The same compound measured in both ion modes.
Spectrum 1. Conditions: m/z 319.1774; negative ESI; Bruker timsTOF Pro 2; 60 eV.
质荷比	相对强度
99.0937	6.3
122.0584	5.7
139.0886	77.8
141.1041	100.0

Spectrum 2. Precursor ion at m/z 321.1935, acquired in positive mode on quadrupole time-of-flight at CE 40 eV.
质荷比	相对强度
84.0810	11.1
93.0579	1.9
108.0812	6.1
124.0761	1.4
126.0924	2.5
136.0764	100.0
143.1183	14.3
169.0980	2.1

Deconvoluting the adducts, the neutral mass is 320.1847 from 319.1774 as [M-H]-; 320.1862 from 321.1935 as [M+H]+.
{"formula": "C16H24N4O3", "fragments": "from the [M-H]- precursor, 141.1041 C7H13N2O-, 139.0886 C7H11N2O-, 99.0937 C5H11N2-", "smiles": "CC(=O)NC1CCCN(C(=O)NCc2c(C)cc(C)[nH]c2=O)C1"}
